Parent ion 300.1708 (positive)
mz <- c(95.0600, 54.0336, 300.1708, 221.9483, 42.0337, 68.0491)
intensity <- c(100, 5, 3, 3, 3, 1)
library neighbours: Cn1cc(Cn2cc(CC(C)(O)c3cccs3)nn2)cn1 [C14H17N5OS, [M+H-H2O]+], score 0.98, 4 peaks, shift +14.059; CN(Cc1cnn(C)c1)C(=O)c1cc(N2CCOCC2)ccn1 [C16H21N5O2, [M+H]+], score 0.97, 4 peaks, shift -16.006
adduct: [M+H]+
candidate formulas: C8H23FN7O2P (+0.1 ppm), C17H21N3O2 (+0.5 ppm), C12H24F3N3S (-2.6 ppm), C12H22ClN7 (+3.3 ppm), C12H21F4N3O (+4.8 ppm); 11 CHNOPSFCl formulas within 5 ppm
formula: C17H21N3O2
fragments: 95.0600 C5H7N2+; 54.0336 C3H4N+
name: 8-({[(1-methyl-1H-pyrazol-4-yl)methyl]amino}methyl)-5,6,7,8-tetrahydronaphthalene-2-carboxylic acid
smiles: Cn1cc(CNCC2CCCc3ccc(C(=O)O)cc32)cn1
instrument: Orbitrap ID-X
collision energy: stepped or merged NCE 15/20/60
